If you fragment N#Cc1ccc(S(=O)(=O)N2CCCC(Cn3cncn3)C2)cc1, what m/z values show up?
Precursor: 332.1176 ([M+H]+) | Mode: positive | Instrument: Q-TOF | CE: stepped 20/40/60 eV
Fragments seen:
**above 30% of base peak** 102.035 [C7H4N+] 332.118 [C15H18N5O2S+]
**5-30%** 130.041 165.997 [C7H4NO2S+] 205.044 [C10H9N2OS+] 209.038 [C9H9N2O2S+] 263.085 [C13H15N2O2S+]
Collision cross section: 178.2
